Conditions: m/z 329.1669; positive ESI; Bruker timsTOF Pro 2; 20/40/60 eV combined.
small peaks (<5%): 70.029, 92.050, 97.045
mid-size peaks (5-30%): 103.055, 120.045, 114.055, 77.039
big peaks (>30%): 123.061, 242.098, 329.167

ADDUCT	[M+H]+
FRAGMENTS	242.098 C15H13FNO+; 123.061 C8H8F+; 103.055 C8H7+
DIAGNOSTIC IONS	77.039 = phenyl
FORMULA	C19H21FN2O2
RDBE	10
GROUPS	amide, aniline nitrogen, benzene ring, morpholine, aryl fluoride
SMILES	Cc1ccc(F)cc1CNc1ccc(C(=O)N2CCOCC2)cc1
